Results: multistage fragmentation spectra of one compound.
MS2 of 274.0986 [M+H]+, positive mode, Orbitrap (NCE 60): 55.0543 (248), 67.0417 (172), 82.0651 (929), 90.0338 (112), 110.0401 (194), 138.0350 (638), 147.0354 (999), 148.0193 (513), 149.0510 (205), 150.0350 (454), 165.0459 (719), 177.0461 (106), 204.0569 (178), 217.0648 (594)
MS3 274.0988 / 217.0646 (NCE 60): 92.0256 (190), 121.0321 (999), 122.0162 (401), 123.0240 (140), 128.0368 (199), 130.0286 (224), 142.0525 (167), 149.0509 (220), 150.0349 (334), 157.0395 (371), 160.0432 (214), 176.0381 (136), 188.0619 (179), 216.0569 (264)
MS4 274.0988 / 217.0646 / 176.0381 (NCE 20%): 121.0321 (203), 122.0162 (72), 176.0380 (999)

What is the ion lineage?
C14H13FN3O2+, minus C3H5O gives C11H8FN3O+, minus C2H3N gives C9H5FN2O+
{"formula": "C14H12FN3O2", "smiles": "CCCc1nc(-c2nc3cccc(F)c3c(=O)[nH]2)co1"}
